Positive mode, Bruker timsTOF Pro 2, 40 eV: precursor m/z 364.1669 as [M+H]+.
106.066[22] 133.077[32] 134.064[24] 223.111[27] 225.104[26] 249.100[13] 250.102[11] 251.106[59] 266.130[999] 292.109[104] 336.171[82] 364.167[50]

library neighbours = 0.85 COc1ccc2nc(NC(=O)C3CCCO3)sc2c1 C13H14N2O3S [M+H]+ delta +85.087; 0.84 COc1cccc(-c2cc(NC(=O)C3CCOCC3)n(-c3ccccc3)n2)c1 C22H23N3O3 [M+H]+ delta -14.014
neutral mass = 363.1583
candidate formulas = C18H22FN3O4 (+0.5 ppm), C20H26ClNO3 (-1.4 ppm), C21H21N3O3 (+3.7 ppm), C11H27FN3O7P (+7.0 ppm); 65 CHNOPSFCl formulas within 10 ppm
formula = C21H21N3O3
precursor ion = C21H22N3O3+
neutral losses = CO (carbon monoxide) to 336.171
groups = amide, methoxy, benzene ring, pyrazole
smiles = COc1cccc(-c2cc(NC(=O)C3CCCO3)n(-c3ccccc3)n2)c1
